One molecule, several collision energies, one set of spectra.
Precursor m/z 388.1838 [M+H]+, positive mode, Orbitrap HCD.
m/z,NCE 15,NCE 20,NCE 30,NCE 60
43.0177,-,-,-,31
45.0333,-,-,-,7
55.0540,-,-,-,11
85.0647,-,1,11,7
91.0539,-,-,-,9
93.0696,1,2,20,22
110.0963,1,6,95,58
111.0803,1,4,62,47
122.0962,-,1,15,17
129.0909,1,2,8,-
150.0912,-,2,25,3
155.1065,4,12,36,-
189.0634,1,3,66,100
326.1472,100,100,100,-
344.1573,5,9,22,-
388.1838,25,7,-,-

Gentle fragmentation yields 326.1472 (C16H19F3N3O+) as the main ion, while stronger fragmentation makes 189.0634 (C8H8F3N2+) the main ion.
{"formula": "C18H24F3N3O3", "smiles": "CC1(C2CCCN(C(=O)Cn3nc(C(F)(F)F)c4c3CCC4)C2)OCCO1"}
